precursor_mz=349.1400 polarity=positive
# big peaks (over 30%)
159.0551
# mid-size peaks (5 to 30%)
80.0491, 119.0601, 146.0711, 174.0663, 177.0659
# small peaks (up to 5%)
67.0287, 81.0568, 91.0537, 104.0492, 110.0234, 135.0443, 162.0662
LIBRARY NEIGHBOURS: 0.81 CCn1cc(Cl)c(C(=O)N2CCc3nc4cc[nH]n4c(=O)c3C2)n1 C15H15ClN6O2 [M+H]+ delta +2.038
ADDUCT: [M+H]+
CANDIDATE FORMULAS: C18H16N6O2 (-2.2 ppm), C26H17F (+3.7 ppm), C13H24F3O5P (+4.0 ppm), C12H21ClN6O4 (+4.1 ppm); 44 CHNOPSFCl formulas within 5 ppm
FORMULA: C18H16N6O2
PRECURSOR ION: C18H17N6O2+
FRAGMENTS: 174.0663 C9H8N3O+; 162.0662 C8H8N3O+; 159.0551 C9H7N2O+; 146.0711 C8H8N3+; 119.0601 C7H7N2+
GROUPS: amide, benzene ring, pyrazole, pyrimidine
SMILES: Cn1nc(C(=O)N2CCc3nc4cc[nH]n4c(=O)c3C2)c2ccccc21
INSTRUMENT: Orbitrap ID-X
COLLISION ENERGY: NCE 60%
